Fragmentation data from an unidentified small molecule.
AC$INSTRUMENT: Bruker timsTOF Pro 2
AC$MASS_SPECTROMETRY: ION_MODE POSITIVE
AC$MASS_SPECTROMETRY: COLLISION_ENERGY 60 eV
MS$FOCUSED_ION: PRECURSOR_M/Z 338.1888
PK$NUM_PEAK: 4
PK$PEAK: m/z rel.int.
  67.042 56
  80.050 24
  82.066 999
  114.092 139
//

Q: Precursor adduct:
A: [M+H]+
Q: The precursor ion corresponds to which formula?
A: C17H25FN3O3+
Q: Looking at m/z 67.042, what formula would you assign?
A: C4H5N+
Q: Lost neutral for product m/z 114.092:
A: C11H13FN2O2
Q: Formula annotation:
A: C17H24FN3O3
Q: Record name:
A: 3-fluoro-2-({1-[(2S,4S)-4-methoxy-1-methylpyrrolidine-2-carbonyl]piperidin-4-yl}oxy)pyridine
Q: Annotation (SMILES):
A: COC1CC(C(=O)N2CCC(Oc3ncccc3F)CC2)N(C)C1
